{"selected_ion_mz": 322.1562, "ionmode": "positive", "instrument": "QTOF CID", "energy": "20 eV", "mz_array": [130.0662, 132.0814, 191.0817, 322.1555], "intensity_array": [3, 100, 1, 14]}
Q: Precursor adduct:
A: [M+H]+
Q: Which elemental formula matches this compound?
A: C19H19N3O2
Q: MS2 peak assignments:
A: 132.0814 C9H10N+
Q: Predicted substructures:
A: amide; lactam; secondary amine; benzene ring
Q: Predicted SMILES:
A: O=C1CCc2ccc(NC(=O)C3Cc4ccccc4CN3)cc2N1
